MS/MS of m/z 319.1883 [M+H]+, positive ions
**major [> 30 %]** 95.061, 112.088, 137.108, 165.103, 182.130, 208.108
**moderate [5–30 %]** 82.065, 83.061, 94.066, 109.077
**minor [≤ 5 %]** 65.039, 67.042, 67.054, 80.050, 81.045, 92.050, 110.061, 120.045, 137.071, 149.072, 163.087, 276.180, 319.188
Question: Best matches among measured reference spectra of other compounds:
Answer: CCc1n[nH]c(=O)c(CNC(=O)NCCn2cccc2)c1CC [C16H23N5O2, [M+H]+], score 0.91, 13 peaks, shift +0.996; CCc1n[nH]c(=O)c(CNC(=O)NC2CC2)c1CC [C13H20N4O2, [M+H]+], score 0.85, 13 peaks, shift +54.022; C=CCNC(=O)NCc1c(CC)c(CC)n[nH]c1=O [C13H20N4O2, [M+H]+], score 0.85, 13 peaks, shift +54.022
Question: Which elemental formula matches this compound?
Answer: C15H22N6O2
Question: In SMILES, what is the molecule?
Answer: CCc1n[nH]c(=O)c(CNC(=O)NCc2ccnn2C)c1CC
Question: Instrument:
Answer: Bruker timsTOF Pro 2
Question: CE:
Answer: 20/40/60 eV combined
Question: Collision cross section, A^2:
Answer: 173.3
